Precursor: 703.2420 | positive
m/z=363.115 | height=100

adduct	[2M+Na]+
formula	C16H21FN2O3S
fragments	363.115 C16H21FN2NaO3S+
instrument	Bruker timsTOF Pro 2
collision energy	20 eV
ccs	248.7
